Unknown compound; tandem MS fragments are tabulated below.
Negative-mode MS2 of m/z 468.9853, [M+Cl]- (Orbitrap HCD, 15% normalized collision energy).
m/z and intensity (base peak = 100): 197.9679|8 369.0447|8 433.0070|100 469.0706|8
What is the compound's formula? C19H15ClN2O4S2. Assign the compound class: Organoheterocyclic compounds / Benzothiazoles. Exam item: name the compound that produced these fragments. Lanifibranor. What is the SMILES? O=C(O)CCCc1cc2cc(Cl)ccc2n1S(=O)(=O)c1ccc2ncsc2c1.
